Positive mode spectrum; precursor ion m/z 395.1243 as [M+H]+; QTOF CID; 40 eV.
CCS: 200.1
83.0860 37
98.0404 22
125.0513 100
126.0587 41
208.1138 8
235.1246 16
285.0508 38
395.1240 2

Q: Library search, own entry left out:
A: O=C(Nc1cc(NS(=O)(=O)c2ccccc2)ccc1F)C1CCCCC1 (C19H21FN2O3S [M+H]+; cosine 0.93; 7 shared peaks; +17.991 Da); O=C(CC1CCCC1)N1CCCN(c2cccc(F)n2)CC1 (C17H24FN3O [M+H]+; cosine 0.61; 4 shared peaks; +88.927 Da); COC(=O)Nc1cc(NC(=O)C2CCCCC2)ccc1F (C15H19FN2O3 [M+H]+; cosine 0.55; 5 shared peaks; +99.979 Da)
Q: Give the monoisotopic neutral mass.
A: 394.1163
Q: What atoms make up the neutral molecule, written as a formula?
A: C19H20F2N2O3S
Q: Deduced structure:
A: O=C(Nc1cc(NS(=O)(=O)c2cccc(F)c2)ccc1F)C1CCCCC1
